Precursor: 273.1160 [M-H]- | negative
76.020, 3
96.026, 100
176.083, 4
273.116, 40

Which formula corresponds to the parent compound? C14H15FN4O
Interpreted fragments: 176.083 C9H10N3O-, 96.026 C5H3FN-, 76.020 C5H2N-
Enter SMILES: O=C(NCC1CCc2nccn2C1)c1ccncc1F
Instrument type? Bruker timsTOF Pro 2
CE: 20 eV
CCS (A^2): 165.2
